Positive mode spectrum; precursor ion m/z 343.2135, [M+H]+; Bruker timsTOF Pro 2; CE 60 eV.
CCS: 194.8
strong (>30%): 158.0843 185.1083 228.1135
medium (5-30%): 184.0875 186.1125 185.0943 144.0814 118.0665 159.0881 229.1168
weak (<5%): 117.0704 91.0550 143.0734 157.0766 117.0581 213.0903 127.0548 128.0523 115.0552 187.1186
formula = C19H26N4O2
smiles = Cc1nccn1-c1ccc(C(C)NC(=O)N2CCC(CO)CC2)cc1
name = 4-(hydroxymethyl)-N-{1-[4-(2-methyl-1H-imidazol-1-yl)phenyl]ethyl}piperidine-1-carboxamide
